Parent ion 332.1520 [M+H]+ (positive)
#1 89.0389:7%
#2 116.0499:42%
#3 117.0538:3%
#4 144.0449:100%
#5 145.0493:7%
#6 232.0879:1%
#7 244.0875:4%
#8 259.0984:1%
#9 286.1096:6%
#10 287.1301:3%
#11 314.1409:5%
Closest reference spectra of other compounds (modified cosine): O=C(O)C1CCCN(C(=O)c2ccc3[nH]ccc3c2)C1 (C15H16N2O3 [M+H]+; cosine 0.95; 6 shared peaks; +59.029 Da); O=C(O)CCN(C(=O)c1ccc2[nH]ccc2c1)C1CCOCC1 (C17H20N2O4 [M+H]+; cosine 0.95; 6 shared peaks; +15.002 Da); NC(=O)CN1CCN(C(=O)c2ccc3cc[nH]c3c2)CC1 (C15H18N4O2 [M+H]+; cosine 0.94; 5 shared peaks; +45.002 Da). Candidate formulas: C8H20ClF2N9O (-0.1 ppm), C19H17N5O (+4.3 ppm), C18H21NO5 (+8.3 ppm); 42 CHNOPSFCl formulas within 10 ppm. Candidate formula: C19H17N5O. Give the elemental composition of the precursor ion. C19H18N5O+. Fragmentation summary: 314.1409 C19H16N5+; 286.1096 C17H12N5+; 144.0449 C9H6NO+; 116.0499 C8H6N+; 89.0389 C7H5+. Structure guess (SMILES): CCc1n[nH]c(-c2ccccc2NC(=O)c2ccc(CC#N)cc2)n1. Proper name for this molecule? 4-(cyanomethyl)-N-[2-(3-ethyl-1H-1,2,4-triazol-5-yl)phenyl]benzamide. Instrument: Bruker timsTOF Pro 2. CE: 40 eV.
